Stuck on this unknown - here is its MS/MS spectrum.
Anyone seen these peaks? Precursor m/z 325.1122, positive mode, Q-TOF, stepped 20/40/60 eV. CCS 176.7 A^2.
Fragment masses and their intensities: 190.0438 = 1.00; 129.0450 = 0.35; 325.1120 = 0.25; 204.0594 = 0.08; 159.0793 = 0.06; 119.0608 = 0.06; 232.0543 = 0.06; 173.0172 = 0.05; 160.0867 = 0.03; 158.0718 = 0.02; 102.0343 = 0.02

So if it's [M+H]+, the molecule itself is 325.1122 - 1.0073 = 324.1049 Da.
Mass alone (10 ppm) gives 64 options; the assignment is C17H16N4OS, error +1.4 ppm, RDBE 12.
Observed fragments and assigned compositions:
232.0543 C11H10N3OS+, loss of C6H7N
204.0594 C10H10N3S+, loss of C7H7NO
190.0438 C9H8N3S+, loss of C8H9NO
173.0172 C9H5N2S+, loss of C8H12N2O
160.0867 C9H10N3+, loss of C8H7NOS
129.0450 C8H5N2+, loss of C9H12N2OS
Which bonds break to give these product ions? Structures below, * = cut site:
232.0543 *C(=O)CSCc1nc(N)c2ccccc2n1
204.0594 *CSCc1nc(N)c2ccccc2n1
190.0438 *SCc1nc(N)c2ccccc2n1
173.0172 *SCc1nc(*)c2ccccc2n1
The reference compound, Nc1nc(CSCC(=O)Nc2ccccc2)nc2ccccc12, has the formula C17H16N4OS.
